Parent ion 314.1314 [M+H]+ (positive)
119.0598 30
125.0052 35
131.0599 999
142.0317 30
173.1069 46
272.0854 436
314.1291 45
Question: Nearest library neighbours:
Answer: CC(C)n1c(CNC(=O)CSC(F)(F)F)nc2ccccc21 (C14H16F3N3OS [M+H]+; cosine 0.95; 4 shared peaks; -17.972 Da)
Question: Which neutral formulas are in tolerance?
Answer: C14H17F2N3O3 (+1.0 ppm), C17H19N3OS (-2.4 ppm), C19H20ClNO (+2.5 ppm); 18 CHNOPSFCl formulas within 5 ppm
Question: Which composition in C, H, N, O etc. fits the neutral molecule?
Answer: C17H19N3OS
Question: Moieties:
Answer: amide, benzene ring, thiophene, imidazole
Question: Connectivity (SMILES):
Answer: Cc1ccc(C(=O)NCc2ccc3c(c2)ncn3C(C)C)s1
Question: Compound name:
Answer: 5-METHYL-N-{[1-(PROPAN-2-YL)-1H-1,3-BENZODIAZOL-5-YL]METHYL}THIOPHENE-2-CARBOXAMIDE
Question: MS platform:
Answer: Orbitrap ID-X
Question: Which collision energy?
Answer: NCE 45
